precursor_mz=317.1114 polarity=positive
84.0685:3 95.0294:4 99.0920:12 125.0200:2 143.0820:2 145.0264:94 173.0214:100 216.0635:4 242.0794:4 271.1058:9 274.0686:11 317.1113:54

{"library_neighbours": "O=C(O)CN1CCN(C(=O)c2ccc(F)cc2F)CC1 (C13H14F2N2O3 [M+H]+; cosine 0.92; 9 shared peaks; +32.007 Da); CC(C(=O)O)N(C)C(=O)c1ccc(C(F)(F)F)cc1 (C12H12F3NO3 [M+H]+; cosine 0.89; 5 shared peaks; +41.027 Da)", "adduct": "[M+H]+", "formula": "C14H15F3N2O3", "smiles": "O=C(O)CN1CCN(C(=O)c2cccc(C(F)(F)F)c2)CC1", "name": "2-{4-[3-(trifluoromethyl)benzoyl]piperazin-1-yl}acetic acid", "instrument": "Bruker timsTOF Pro 2", "collision_energy": "stepped 20/40/60 eV", "ccs": "176.9"}
